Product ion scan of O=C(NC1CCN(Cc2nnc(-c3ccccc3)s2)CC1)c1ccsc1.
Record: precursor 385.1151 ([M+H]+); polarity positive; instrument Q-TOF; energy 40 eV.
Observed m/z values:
- 180.048 -> 100
- 110.990 -> 88
- 223.090 -> 36
- 194.064 -> 3
Collision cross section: 197.5
